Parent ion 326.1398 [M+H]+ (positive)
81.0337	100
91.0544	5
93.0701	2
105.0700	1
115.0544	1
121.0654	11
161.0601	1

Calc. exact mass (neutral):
325.1314
Which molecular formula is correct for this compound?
C19H19NO4
What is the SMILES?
Cc1ccc(OCC(=O)N(Cc2ccco2)Cc2ccco2)cc1
Which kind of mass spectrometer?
Bruker timsTOF Pro 2
Which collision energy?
40 eV
Collision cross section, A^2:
178.6
